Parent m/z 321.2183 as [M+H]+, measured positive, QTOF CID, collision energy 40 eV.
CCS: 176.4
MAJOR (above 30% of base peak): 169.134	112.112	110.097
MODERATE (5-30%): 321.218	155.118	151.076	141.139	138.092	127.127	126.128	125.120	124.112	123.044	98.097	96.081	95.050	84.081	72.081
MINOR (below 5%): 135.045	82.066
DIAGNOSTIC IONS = 84.081 = tetrahydropyridinium (piperidine type)
FORMULA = C18H28N2O3
RDBE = 6
GROUPS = amide, tertiary amine, benzene ring, piperidine
SMILES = N1(CC)CCCC(CNC(=O)COc2ccccc2OCC)C1
